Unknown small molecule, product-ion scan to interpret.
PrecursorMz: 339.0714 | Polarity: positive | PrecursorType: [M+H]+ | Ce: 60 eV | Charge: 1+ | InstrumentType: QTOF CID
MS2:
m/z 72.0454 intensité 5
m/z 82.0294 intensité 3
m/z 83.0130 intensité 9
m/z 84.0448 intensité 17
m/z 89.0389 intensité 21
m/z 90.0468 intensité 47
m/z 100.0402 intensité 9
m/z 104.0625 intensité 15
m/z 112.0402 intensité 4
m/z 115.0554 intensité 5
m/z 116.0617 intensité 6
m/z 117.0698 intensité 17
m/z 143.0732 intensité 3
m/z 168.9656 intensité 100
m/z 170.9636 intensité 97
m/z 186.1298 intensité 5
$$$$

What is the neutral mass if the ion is [M+H]+? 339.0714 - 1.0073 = 338.0641 Da.
The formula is C15H19BrN2O2 (+3.4 ppm, RDBE 7).
Assign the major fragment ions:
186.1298 C13H16N+, loss of C2H4BrNO2
117.0698 C9H9+, loss of C6H11BrN2O2
116.0617 C9H8+, loss of C6H12BrN2O2
115.0554 C9H7+, loss of C6H13BrN2O2
112.0402 C5H6NO2+, loss of C10H14BrN
100.0402 C4H6NO2+, loss of C11H14BrN
84.0448 C4H6NO+, loss of C11H14BrNO
83.0130 C4H3O2+, loss of C11H17BrN2
72.0454 C3H6NO+, loss of C12H14BrNO
Give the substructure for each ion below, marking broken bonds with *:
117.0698 *c1cccc(C(*)(C)C)c1
116.0617 *c1cccc(C(*)(C)C)c1
115.0554 *c1cccc(C(*)(C)C)c1
112.0402 *C(=O)C1CNC(=O)C1
Name: N-[2-(3-bromophenyl)-2-methylpropyl]-5-oxopyrrolidine-3-carboxamide; Formula: C15H19BrN2O2; SMILES: CC(C)(CNC(=O)C1CNC(=O)C1)c1cccc(Br)c1
